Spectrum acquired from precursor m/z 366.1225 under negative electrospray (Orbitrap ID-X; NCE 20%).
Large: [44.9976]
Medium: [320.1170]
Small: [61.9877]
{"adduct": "[M+HCOO]-", "formula": "C16H20ClN3O2", "rdbe": "8", "name": "N-tert-butyl-1-(6-chloro-1,3-benzoxazol-2-yl)pyrrolidine-3-carboxamide", "smiles": "CC(C)(C)NC(=O)C1CCN(c2nc3ccc(Cl)cc3o2)C1"}
